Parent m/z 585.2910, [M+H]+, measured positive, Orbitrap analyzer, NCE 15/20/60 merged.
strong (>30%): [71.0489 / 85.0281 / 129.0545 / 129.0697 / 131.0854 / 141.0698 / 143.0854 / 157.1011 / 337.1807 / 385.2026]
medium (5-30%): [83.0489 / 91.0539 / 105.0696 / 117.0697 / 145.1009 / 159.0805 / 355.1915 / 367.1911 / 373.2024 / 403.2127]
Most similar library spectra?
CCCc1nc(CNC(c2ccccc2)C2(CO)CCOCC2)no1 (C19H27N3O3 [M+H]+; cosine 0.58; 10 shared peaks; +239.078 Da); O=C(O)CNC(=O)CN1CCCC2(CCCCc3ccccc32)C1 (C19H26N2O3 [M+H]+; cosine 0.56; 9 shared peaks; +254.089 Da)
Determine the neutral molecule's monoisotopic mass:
584.2833
Elemental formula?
C29H44O12
Product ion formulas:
157.1011 C12H13+, 143.0854 C11H11+, 141.0698 C11H9+, 131.0854 C10H11+, 129.0697 C10H9+, 129.0545 C6H9O3+, 85.0281 C4H5O2+, 71.0489 C4H7O+
Class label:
Steroids and steroid derivatives / Steroid lactones
npclassifier:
Terpenoids > Steroids > Cardenolides
Please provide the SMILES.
C1(C)OC(OC2CC(O)C3(CO)C4C(O)CC5(C)C(C6=CC(=O)OC6)CCC5(O)C4CCC3(O)C2)C(O)C(O)C1O
Which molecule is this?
ouabain
